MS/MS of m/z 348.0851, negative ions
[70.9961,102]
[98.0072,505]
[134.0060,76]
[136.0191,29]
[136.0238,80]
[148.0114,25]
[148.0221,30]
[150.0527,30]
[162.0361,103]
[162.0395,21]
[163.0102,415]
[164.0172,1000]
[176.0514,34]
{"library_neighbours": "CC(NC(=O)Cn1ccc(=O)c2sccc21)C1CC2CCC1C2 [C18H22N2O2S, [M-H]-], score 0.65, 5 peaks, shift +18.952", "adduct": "[M-H]-", "neutral_mass": "349.0919", "formula": "C16H19N3O2S2", "precursor_ion": "C16H18N3O2S2-", "name": "N-{2-methyl-4-[(4-methyl-1,3-thiazol-2-yl)sulfanyl]phenyl}morpholine-4-carboxamide", "smiles": "Cc1csc(Sc2ccc(NC(=O)N3CCOCC3)c(C)c2)n1", "instrument": "Bruker timsTOF Pro 2", "collision_energy": "60 eV", "ccs": "190.0"}
